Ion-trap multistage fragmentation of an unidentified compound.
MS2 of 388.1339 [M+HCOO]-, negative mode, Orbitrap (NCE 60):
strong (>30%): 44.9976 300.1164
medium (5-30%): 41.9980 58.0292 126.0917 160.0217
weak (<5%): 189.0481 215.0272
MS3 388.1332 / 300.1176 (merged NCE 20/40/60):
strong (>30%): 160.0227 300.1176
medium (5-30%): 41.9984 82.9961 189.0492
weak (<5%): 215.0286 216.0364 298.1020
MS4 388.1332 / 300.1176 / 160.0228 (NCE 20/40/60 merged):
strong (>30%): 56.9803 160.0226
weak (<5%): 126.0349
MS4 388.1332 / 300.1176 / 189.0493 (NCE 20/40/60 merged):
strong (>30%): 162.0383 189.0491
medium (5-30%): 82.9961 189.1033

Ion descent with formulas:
C19H22N3O4S-, minus C3H4O3 gives C16H18N3OS-, minus C7H12N2O gives C9H6NS-
C19H22N3O4S-, minus C3H4O3 gives C16H18N3OS-, minus C6H9NO gives C10H9N2S-
- What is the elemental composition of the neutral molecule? C18H21N3O2S
- Structure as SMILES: CC(=O)N1CCC(C(=O)NCc2ccnc(-c3cccs3)c2)CC1
